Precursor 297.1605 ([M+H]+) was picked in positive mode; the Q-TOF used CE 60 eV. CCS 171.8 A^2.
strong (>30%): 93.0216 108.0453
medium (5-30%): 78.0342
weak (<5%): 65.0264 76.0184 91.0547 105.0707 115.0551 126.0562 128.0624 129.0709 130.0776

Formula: C18H20N2O2
Smiles: COc1ccc(C(=O)N2CCC(c3ccccc3C)C2)nc1
